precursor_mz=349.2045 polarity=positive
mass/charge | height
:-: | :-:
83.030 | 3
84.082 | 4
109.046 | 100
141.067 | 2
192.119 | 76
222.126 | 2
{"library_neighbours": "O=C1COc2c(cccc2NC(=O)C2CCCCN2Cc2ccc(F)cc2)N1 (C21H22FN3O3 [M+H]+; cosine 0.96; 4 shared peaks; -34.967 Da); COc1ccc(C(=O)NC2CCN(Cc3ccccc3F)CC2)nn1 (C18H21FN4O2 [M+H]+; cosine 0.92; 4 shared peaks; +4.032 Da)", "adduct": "[M+H]+", "neutral_mass": "348.1962", "candidate_formulas": "C17H32O5S (+0.5 ppm), C18H25FN4O2 (+3.1 ppm), C18H34ClO2P (-3.7 ppm); 31 CHNOPSFCl formulas within 10 ppm", "formula": "C18H25FN4O2", "fragments": "192.119 C12H15FN+; 109.046 C7H6F+; 84.082 C5H10N+", "diagnostic_ions": "109.046 = fluorobenzyl, 84.082 = tetrahydropyridinium (piperidine type)", "smiles": "NC(=O)N1CCC(NC(=O)C2CCCCN2Cc2ccc(F)cc2)C1", "instrument": "Bruker timsTOF Pro 2", "collision_energy": "40 eV", "ccs": "183.0"}
